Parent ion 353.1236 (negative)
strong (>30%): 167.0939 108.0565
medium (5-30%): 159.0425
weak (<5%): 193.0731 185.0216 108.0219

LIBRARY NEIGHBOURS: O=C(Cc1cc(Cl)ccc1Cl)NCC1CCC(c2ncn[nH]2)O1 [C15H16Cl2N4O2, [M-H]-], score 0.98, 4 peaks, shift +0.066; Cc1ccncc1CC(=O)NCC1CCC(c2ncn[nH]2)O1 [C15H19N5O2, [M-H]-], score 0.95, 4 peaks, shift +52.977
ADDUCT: [M-H]-
CANDIDATE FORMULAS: C17H21F2N2O2P (0.0 ppm), C16H17F3N4O2 (+1.5 ppm), C16H29Cl2O2P (+7.5 ppm), C14H19FN6O2S (+9.8 ppm); 84 CHNOPSFCl formulas within 10 ppm
FORMULA: C16H17F3N4O2
SMILES: C1CC(CNC(=O)Cc2ccccc2C(F)(F)F)OC1c1ncn[nH]1
INSTRUMENT: Bruker timsTOF Pro 2
COLLISION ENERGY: 40 eV
CCS: 175.3
